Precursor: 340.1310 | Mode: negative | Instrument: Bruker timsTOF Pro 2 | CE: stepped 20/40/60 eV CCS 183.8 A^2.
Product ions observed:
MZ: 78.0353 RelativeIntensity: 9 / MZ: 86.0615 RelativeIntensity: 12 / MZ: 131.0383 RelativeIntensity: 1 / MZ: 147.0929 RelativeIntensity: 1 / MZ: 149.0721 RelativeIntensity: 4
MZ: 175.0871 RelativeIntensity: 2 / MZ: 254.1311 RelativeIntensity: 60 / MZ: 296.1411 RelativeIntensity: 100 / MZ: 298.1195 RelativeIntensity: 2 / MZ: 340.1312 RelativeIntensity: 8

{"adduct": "[M-H]-", "neutral_mass": "341.1376", "candidate_formulas": "C12H25Cl2N5O2 (-0.7 ppm), C10H21ClFN7O3 (+1.3 ppm), C18H19N3O4 (+2.1 ppm), C12H28N3O2PS2 (+6.5 ppm), C14H15N9O2 (+10.0 ppm); 55 CHNOPSFCl formulas within 10 ppm", "formula": "C18H19N3O4", "fragments": "296.1411 C17H18N3O2-, 254.1311 C15H16N3O-, 86.0615 C4H8NO-, 78.0353 C5H4N-", "neutral_losses": "CO2 (carbon dioxide) to 296.1411", "groups": "carboxylic acid; amide; benzene ring; pyridine", "name": "5-({2-[(N-ethylacetamido)methyl]phenyl}carbamoyl)pyridine-2-carboxylic acid", "smiles": "CCN(Cc1ccccc1NC(=O)c1ccc(C(=O)O)nc1)C(C)=O"}
